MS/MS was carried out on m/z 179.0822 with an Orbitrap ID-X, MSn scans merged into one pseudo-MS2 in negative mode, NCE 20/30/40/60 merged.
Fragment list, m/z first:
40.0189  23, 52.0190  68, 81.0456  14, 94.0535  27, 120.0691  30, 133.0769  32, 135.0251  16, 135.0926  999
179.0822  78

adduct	[M-H]-
neutral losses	CO2 (carbon dioxide) to 135.0926; CH2O2 (formic acid (or H2O + CO)) to 133.0769
formula	C9H12N2O2
smiles	O=C(O)c1n[nH]c2c1CCCCC2
